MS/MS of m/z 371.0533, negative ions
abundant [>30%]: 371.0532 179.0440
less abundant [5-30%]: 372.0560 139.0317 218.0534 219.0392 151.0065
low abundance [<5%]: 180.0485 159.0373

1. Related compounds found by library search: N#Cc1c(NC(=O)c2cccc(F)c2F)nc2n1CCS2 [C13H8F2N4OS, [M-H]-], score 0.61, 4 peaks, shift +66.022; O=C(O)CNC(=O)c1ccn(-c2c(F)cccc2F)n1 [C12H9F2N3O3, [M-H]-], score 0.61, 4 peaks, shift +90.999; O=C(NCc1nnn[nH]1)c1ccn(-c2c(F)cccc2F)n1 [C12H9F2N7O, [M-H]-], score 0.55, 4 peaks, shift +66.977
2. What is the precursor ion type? [M-H]-
3. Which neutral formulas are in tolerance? C15H12ClF3N4O2 (+1.3 ppm), C10H17F5N2O3S2 (+1.3 ppm), C18H14ClFN4S (-1.6 ppm), C12H22Cl2N4OS2 (-1.7 ppm), C16H13N4O5P (-4.8 ppm); 175 CHNOPSFCl formulas within 10 ppm
4. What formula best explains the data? C15H12ClF3N4O2
5. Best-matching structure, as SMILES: OCCc1cn(Cc2nnc(-c3cccc(Cl)c3)o2)nc1C(F)(F)F
6. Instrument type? Bruker timsTOF Pro 2
7. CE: 20 eV
8. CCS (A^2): 186.7
